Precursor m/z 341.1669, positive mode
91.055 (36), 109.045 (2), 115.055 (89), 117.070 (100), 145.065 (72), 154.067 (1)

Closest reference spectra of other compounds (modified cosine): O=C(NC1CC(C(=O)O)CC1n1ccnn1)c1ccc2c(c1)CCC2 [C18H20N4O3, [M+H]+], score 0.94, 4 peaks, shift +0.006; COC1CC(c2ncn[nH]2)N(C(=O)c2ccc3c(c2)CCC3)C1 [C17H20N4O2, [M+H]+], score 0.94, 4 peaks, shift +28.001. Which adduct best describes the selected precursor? [M+H]+. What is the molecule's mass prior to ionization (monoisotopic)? 340.1587. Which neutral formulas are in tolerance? C15H24F4N2S (0.0 ppm), C12H23ClF2N6O (+1.9 ppm), C20H21FN2O2 (+2.7 ppm), C13H29N2O4PS (+3.1 ppm), C16H27ClF2O3 (-6.0 ppm); 46 CHNOPSFCl formulas within 10 ppm. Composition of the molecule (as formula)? C20H21FN2O2. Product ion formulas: 145.065 C10H9O+, 117.070 C9H9+, 91.055 C7H7+. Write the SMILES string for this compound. O=C(Nc1cc(F)cc(N2CCOCC2)c1)c1ccc2c(c1)CCC2. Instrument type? Bruker timsTOF Pro 2. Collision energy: 60 eV. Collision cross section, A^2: 193.2.
